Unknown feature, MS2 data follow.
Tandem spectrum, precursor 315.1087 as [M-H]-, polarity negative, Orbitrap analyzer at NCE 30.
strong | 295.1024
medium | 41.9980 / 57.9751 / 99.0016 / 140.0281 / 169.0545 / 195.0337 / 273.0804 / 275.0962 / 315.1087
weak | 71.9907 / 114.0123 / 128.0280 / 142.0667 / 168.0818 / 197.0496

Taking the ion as [M-H]-, the neutral mass is 315.1087 + 1.0073 = 316.1160 Da.
Formula: C13H18F2N4OS, -3.0 ppm, RDBE 6 (one of 24 candidates at 5 ppm).
With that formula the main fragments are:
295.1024 C13H16FN4OS-, loss of hydrogen fluoride (FH)
275.0962 C13H15N4OS-, loss of F2H2
195.0337 C7H7N4OS-, loss of C6H10F2
169.0545 C6H9N4S-, loss of C7H8F2O
99.0016 C3H3N2S-, loss of C10H14F2N2O
For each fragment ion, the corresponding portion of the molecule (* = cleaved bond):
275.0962 *C1(*)CCC(C(=O)NC2CN(c3nnc(C)s3)C2)CC1
195.0337 *C(=O)NC1CN(c2nnc(C)s2)C1
169.0545 *NC1CN(c2nnc(C)s2)C1
99.0016 *c1nnc(C)s1
Structure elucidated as Cc1nnc(N2CC(NC(=O)C3CCC(F)(F)CC3)C2)s1; its formula is C13H18F2N4OS.
